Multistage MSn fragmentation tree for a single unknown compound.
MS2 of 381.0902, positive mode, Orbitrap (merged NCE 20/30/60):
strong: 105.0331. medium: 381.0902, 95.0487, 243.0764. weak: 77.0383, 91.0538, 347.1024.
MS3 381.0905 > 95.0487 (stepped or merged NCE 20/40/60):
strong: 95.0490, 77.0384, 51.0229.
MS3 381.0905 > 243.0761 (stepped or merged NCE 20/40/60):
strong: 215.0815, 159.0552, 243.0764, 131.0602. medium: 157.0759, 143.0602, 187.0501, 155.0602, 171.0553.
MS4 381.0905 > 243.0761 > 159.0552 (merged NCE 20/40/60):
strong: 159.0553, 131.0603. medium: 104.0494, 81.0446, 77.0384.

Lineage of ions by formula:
C20H17N2O4S+ -(C14H10N2O3S)-> C6H7O+
1. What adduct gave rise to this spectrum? [M+H]+
2. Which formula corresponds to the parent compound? C20H16N2O4S
3. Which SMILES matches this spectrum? O=C(CSc1nccn(-c2ccc3c(c2)OCCO3)c1=O)c1ccccc1
